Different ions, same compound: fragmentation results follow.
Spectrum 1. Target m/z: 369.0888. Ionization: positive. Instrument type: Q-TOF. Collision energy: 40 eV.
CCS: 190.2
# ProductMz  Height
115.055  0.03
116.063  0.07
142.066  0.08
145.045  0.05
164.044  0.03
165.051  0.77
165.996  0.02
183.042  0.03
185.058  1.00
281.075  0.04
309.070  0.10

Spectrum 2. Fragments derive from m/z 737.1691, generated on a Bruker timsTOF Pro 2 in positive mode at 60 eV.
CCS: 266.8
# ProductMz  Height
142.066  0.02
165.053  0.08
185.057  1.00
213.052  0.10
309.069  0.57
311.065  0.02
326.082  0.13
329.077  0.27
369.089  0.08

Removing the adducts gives 368.0815 from 369.0888 as [M+H]+, 368.0809 from 737.1691 as [2M+H]+.
- Formula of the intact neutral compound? C17H15F3N2O2S
- Give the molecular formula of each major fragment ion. from the [2M+H]+ precursor, 326.082 C16H15F3NOS+; 309.069 C17H13N2O2S+; 213.052 C11H8F3O+; 185.057 C10H8F3+
- Report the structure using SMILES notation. Cc1sc(C(N)=O)cc1NC(=O)C1(c2cccc(C(F)(F)F)c2)CC1
- Chemical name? 5-methyl-4-{1-[3-(trifluoromethyl)phenyl]cyclopropaneamido}thiophene-2-carboxamide
